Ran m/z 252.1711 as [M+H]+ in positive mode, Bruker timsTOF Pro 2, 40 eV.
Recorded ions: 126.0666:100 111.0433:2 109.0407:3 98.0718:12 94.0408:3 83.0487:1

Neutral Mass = 251.1634
Precursor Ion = C13H22N3O2+
Fragments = 126.0666 C5H8N3O+, 98.0718 C4H8N3+
Formula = C13H21N3O2
Rdbe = 5
Smiles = N(C(=O)C(CCC)CCC)c1nccn(C)c1=O
